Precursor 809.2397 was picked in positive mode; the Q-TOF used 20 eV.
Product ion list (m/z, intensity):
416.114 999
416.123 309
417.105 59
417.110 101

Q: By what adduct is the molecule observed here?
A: [2M+Na]+
Q: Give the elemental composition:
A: C20H19N5O2S
